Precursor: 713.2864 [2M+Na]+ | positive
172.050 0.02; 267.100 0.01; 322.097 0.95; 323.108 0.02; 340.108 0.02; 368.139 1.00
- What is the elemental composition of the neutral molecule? C18H20FN3O3
- Give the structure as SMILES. CCOC(=O)c1[nH]nc(NC(=O)C(C)c2cccc(F)c2)c1C1CC1
- Instrument: Bruker timsTOF Pro 2
- Which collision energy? 60 eV
- CCS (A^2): 272.3
